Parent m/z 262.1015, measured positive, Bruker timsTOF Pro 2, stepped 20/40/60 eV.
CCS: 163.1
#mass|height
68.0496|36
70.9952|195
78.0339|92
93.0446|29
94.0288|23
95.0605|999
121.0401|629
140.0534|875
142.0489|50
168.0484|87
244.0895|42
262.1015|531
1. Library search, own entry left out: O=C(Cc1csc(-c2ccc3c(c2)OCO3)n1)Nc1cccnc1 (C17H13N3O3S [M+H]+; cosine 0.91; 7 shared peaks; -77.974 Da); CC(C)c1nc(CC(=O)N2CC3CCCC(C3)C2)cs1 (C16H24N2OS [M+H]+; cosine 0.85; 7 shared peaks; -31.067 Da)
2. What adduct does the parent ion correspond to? [M+H]+
3. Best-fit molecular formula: C13H15N3OS
4. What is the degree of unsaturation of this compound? 8
5. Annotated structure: CC(C)c1nc(CC(=O)Nc2cccnc2)cs1
